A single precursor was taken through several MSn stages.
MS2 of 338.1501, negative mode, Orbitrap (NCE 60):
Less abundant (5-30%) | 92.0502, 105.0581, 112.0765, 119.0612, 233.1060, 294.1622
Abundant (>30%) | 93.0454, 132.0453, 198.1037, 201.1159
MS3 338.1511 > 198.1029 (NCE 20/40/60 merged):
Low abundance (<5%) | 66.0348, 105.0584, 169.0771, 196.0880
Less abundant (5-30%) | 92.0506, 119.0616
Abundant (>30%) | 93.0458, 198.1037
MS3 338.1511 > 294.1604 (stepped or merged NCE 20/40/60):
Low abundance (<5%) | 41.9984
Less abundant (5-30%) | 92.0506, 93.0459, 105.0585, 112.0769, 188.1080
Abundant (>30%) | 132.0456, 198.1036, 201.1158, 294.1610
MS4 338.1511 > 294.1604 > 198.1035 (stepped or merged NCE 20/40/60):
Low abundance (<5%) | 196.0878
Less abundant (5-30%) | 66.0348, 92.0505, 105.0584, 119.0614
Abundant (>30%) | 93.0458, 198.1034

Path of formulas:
C19H20N3O3- -(C7H8O3)-> C12H12N3-
C19H20N3O3- -(CO2)-> C18H20N3O- -(C6H8O)-> C12H12N3-
ADDUCT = [M-H]-
FORMULA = C19H21N3O3
SMILES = O=C(O)c1cccc(NCc2cccc(NC(=O)C3CCCC3)c2)n1
